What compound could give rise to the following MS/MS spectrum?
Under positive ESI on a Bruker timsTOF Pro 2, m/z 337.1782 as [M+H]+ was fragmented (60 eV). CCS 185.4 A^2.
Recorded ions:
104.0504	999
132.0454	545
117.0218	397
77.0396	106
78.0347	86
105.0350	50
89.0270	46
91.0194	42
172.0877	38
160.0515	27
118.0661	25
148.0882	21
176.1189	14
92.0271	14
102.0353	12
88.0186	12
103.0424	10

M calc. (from [M+H]+): 337.1782 - 1.0073 = 336.1709 Da
Of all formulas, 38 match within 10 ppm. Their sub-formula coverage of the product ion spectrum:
C15H21FN6O2 -0.2 ppm, 100%
C16H25N4O2P -1.8 ppm, 100%
C17H25ClN4O -2.3 ppm, 100%
C18H20N6O +3.2 ppm, 100%
C17H24N2O5 +7.1 ppm, 100%
Peak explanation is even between C18H20N6O and C17H24N2O5. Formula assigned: C18H20N6O (+3.2 ppm, RDBE 12).
Explained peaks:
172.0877 C10H10N3+, loss of C8H11N3O
105.0350 C7H5O+, loss of C11H16N6; benzoyl
104.0504 C7H6N+, loss of C11H15N5O
89.0270 C6H3N+, loss of C12H18N5O
78.0347 C5H4N+, loss of C13H17N5O
77.0396 C6H5+, loss of C12H16N6O; phenyl
Explained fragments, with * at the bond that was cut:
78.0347 *c1cccnc1*
Everything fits Cn1nnc2cc(C(=O)Nc3cccnc3N3CCCCC3)ccc21, a C18H20N6O molecule.
